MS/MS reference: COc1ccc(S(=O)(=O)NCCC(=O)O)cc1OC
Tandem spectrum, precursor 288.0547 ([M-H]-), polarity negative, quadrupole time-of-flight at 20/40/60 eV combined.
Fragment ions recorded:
94.0305 / 10 | 122.0250 / 59 | 136.0400 / 3 | 137.0481 / 15 | 185.9865 / 8 | 200.0014 / 2 | 201.0102 / 25 | 216.0338 / 100 | 288.0560 / 13
